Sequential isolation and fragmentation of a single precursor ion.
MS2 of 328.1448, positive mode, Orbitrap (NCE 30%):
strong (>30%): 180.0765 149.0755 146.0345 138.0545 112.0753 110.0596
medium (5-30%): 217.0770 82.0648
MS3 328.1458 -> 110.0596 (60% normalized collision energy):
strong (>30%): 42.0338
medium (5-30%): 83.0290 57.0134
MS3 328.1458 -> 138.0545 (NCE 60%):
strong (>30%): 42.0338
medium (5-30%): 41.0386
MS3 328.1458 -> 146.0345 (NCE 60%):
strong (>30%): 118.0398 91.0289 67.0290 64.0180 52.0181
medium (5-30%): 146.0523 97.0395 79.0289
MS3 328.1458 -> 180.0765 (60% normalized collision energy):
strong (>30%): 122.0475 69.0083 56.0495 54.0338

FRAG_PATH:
C18H19FN3O2+ -(C12H11FN2O)-> C6H8NO+
C18H19FN3O2+ -(C11H15FO)-> C7H4N3O+
C18H19FN3O2+ -(C10H9F)-> C8H10N3O2+
How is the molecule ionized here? [M+H]+. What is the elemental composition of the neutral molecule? C18H18FN3O2. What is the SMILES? c1(C)nc(CC)oc1-c1nc(C2(c3cc(F)ccc3C)CC2)no1.
